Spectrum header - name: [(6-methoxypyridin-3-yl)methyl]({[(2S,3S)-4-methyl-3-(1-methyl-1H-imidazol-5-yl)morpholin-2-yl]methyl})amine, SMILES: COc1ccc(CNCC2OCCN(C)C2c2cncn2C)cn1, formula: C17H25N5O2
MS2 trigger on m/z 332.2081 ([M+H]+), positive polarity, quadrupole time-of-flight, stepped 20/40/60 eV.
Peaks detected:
182.130 1.00
332.209 0.72
151.088 0.62
122.061 0.60
125.072 0.31
83.061 0.27
108.045 0.16
112.076 0.16
100.076 0.12
124.076 0.06
94.066 0.05
127.087 0.03
